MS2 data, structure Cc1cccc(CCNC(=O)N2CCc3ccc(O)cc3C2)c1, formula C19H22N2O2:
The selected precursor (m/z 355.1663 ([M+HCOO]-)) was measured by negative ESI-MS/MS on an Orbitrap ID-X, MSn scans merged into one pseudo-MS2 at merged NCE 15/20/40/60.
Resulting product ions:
big peaks [30-100%]	44.9978 119.0502 148.0767 309.1610
small peaks [0-5%]	121.0658
